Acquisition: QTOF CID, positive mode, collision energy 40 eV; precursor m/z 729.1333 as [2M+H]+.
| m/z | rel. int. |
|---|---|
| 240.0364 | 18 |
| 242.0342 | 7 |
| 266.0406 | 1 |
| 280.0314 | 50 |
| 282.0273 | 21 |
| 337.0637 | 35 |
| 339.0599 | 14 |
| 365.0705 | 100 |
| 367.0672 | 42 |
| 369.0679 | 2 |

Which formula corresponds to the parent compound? C13H13ClN8OS
Which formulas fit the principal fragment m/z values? 240.0364 C10H11ClN3S+
Propose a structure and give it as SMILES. CCn1c(SCC(=O)Nc2nnn[nH]2)nnc1-c1cccc(Cl)c1
Identity: 2-{[5-(3-chlorophenyl)-4-ethyl-4H-1,2,4-triazol-3-yl]sulfanyl}-N-(1H-1,2,3,4-tetrazol-5-yl)acetamide
